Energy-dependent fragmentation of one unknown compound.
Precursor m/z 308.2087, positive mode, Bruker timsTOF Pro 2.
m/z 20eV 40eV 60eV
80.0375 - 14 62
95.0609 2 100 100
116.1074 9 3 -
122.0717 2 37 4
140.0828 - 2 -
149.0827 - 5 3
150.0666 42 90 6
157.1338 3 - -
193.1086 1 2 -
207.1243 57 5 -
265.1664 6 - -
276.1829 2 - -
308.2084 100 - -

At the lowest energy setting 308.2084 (C15H26N5O2+) is the base peak; at the highest, 95.0609 (C5H7N2+) is.
By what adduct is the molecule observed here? [M+H]+. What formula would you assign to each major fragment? 207.1243 C10H15N4O+, 150.0666 C7H8N3O+, 122.0717 C6H8N3+, 95.0609 C5H7N2+, 80.0375 C4H4N2+. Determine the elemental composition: C15H25N5O2. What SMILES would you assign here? COCCN1CCCN(C(=O)c2cnc(N(C)C)cn2)CC1. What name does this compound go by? 5-[4-(2-methoxyethyl)-1,4-diazepane-1-carbonyl]-N,N-dimethylpyrazin-2-amine.
